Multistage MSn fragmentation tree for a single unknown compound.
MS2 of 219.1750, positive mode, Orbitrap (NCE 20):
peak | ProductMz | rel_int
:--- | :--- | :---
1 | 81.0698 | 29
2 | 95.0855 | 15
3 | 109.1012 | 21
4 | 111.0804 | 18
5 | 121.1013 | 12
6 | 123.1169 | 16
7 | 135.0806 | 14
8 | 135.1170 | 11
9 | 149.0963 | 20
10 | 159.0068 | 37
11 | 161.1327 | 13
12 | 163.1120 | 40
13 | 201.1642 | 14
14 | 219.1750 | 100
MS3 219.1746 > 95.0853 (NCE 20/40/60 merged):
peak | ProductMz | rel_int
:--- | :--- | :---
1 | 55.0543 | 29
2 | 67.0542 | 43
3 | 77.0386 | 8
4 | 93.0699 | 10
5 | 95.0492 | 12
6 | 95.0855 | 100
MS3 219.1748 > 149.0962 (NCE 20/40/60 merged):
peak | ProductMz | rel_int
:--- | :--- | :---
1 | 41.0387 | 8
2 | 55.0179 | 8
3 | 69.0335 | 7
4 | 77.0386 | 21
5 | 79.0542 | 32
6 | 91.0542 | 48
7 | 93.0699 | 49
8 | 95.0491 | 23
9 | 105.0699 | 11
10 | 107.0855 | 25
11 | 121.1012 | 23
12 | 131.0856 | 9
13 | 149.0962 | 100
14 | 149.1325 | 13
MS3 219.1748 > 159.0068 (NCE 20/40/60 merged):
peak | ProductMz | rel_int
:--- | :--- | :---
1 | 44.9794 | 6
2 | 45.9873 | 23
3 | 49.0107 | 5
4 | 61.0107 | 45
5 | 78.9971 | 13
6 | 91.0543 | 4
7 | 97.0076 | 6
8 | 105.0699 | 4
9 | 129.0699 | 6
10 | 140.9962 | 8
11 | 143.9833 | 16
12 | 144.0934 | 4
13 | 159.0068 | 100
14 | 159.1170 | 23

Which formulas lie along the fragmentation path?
C15H23O+ -(C8H12O)-> C7H11+
C15H23O+ -(C5H10)-> C10H13O+
Which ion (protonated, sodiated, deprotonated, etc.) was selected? [M+H]+
Which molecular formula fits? C15H22O
Class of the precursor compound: Sesquiterpenoids
Annotated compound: Nootkatone
What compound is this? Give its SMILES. C=C(C)C1CCC2=CC(=O)CC(C)C2(C)C1
Literature-reported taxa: Cyperus rotundus, Citrus maxima and others
